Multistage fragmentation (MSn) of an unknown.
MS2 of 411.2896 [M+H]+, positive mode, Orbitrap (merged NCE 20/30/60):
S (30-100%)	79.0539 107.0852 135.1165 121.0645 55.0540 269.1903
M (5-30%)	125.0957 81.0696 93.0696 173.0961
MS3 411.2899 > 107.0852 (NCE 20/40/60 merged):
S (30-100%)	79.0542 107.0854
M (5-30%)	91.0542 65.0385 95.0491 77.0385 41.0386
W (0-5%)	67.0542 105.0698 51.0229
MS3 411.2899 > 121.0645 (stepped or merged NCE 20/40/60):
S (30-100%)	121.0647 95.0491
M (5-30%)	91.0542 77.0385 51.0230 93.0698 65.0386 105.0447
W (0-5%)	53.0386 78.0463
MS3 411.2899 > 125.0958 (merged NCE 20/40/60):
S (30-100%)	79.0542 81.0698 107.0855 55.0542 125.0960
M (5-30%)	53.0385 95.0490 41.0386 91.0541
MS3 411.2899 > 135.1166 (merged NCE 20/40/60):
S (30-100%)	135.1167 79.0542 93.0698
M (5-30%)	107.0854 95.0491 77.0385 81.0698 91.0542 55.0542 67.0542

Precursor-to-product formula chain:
C27H39O3+ -(C19H28O3)-> C8H11+
C27H39O3+ -(C19H30O2)-> C8H9O+
C27H39O3+ -(C19H26O2)-> C8H13O+
C27H39O3+ -(C17H24O3)-> C10H15+
formula	C27H38O3
class	Steroid esters
smiles	CC12C=CC(=O)C=C1CCC1C2CCC2(C)C(OC(=O)CCC3CCCC3)CCC12
name	Boldenone Cypionate
